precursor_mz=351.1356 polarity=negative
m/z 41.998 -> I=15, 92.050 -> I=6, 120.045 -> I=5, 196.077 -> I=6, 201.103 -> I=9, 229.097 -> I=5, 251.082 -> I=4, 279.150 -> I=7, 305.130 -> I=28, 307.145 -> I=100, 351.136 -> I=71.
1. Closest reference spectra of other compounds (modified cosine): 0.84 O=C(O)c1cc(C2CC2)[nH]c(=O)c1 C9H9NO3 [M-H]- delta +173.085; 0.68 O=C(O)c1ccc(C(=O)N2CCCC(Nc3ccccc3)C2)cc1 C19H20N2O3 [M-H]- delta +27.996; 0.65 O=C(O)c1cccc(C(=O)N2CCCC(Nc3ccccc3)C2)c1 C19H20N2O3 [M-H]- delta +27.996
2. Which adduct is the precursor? [M-H]-
3. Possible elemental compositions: C11H22FN6O4P (+1.3 ppm), C20H20N2O4 (+1.6 ppm), C9H23ClF2N6O4 (-2.4 ppm), C10H18F2N8O4 (+2.8 ppm), C14H21N6O3P (+4.5 ppm); 35 CHNOPSFCl formulas within 5 ppm
4. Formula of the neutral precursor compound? C20H20N2O4
5. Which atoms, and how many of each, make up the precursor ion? C20H19N2O4-
6. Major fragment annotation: 307.145 C19H19N2O2-; 305.130 C19H17N2O2-; 279.150 C18H19N2O-; 201.103 C12H13N2O-; 41.998 CNO-
7. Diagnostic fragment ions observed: 41.998 = cyanate
8. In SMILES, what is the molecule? O=C(O)c1cccc(C(=O)Nc2cccc(C(=O)N3CCCCC3)c2)c1
9. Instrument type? Orbitrap ID-X
10. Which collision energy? merged NCE 20/30/60
